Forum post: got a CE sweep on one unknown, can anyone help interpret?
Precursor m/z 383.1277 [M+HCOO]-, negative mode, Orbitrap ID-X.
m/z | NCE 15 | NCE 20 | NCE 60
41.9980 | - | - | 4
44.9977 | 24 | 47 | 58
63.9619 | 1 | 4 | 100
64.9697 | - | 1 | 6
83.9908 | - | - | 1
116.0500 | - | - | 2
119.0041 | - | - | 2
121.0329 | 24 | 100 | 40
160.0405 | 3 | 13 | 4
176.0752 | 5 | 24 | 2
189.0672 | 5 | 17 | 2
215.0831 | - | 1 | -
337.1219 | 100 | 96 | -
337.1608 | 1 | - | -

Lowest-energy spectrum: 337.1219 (C16H21N2O4S-) on top. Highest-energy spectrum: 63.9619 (O2S-) on top.
fragments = 337.1219 C16H21N2O4S-; 189.0672 C10H9N2O2-; 176.0752 C7H14NO2S-; 160.0405 C9H6NO2-; 121.0329 C4H9O2S-; 63.9619 O2S-
formula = C16H22N2O4S
smiles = CC(C)CS(=O)(=O)C1CN(C(=O)CNC(=O)c2ccccc2)C1
